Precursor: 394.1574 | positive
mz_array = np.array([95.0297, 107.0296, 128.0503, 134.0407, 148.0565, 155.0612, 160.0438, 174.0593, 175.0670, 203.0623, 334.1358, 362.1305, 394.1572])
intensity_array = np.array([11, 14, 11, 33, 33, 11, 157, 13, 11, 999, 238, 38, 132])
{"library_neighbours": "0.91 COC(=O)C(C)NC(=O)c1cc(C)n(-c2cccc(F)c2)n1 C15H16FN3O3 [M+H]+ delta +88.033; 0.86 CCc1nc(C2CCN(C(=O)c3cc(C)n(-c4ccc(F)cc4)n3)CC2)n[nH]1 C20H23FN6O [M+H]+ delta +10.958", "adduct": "[M+H]+", "candidate_formulas": "C17H24ClN7S (-0.3 ppm), C14H24F5N3O2S (-2.1 ppm), C22H20FN3O3 (+3.2 ppm), C17H21ClFN7O (+5.4 ppm); 118 CHNOPSFCl formulas within 10 ppm", "formula": "C22H20FN3O3", "fragments": "362.1305 C21H17FN3O2+; 334.1358 C20H17FN3O+; 203.0623 C11H8FN2O+; 160.0438 C9H5FN2+", "neutral_losses": "CH4O (methanol) to 362.1305", "smiles": "COC(=O)C1Cc2ccccc2CN1C(=O)c1cc(C)n(-c2cccc(F)c2)n1", "instrument": "Bruker timsTOF Pro 2", "collision_energy": "stepped 20/40/60 eV", "ccs": "195.1"}
